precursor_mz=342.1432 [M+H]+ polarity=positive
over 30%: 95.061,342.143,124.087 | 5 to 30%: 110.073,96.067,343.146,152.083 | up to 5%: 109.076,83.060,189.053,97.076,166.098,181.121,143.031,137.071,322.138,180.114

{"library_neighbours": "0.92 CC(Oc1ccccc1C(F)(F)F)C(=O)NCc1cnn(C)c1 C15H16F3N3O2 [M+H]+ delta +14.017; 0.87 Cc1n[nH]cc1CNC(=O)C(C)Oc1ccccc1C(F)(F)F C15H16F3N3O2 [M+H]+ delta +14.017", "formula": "C16H18F3N3O2", "precursor_ion": "C16H19F3N3O2+", "fragments": "124.087 C6H10N3+; 109.076 C6H9N2+; 95.061 C5H7N2+", "rdbe": "8", "groups": "amide; benzene ring; pyrazole; trifluoromethyl", "smiles": "CC(Oc1ccccc1C(F)(F)F)C(=O)N(C)Cc1cnn(C)c1", "instrument": "Bruker timsTOF Pro 2", "collision_energy": "stepped 20/40/60 eV", "ccs": "172.1"}
